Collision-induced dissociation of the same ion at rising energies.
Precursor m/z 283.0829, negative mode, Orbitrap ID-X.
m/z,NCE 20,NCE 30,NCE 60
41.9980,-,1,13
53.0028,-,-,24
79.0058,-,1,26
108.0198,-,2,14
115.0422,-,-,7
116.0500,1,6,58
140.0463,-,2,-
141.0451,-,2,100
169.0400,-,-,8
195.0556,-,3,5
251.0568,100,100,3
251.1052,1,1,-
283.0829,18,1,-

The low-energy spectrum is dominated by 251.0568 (C13H7N4O2-), the high-energy spectrum by 141.0451 (C9H5N2-).
Question: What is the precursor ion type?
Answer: [M-H]-
Question: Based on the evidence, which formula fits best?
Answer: C14H12N4O3
Question: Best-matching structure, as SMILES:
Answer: n1cc(NC(=O)c2ccc3cc[nH]c3c2)c(C(=O)OC)[nH]1
